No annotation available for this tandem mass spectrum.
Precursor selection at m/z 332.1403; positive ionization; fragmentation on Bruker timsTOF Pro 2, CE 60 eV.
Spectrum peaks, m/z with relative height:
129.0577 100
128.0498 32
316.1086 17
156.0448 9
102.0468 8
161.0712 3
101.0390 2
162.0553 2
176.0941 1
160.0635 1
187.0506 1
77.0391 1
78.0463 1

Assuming [M+H]+, subtracting the adduct gives 332.1403 - 1.0073 = 331.1330 Da for the neutral.
Mass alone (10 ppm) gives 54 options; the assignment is C20H17N3O2, error +2.9 ppm, RDBE 14.
Fragment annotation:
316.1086 C19H14N3O2+, loss of CH4
161.0712 C9H9N2O+, loss of C11H9NO
156.0448 C10H6NO+, loss of C10H12N2O
129.0577 C9H7N+, loss of C11H11N2O2
128.0498 C9H6N+, loss of C11H12N2O2
Formula C20H17N3O2 - structure CC(C)c1nc2cc(NC(=O)c3cccc4ncccc34)ccc2o1.
